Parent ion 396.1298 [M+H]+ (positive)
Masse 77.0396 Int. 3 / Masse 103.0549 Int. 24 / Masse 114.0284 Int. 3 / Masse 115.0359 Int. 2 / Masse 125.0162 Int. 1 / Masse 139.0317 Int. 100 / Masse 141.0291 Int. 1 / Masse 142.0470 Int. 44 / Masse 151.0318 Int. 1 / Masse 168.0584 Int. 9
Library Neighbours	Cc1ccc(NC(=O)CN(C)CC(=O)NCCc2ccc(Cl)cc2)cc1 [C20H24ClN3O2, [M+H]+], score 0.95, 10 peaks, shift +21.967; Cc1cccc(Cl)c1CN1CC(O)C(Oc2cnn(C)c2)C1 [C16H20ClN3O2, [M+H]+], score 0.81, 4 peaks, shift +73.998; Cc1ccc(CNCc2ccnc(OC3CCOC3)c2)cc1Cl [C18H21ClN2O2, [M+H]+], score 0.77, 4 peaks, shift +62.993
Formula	C19H20ClF2N3O2
Smiles	C(Cc1ccc(Cl)cc1)NC(=O)CN(C)CC(=O)Nc1cc(F)cc(F)c1
Name	N-[2-(4-chlorophenyl)ethyl]-2-({[(3,5-difluorophenyl)carbamoyl]methyl}(methyl)amino)acetamide
Instrument	Bruker timsTOF Pro 2
Collision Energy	60 eV
Ccs	189.1
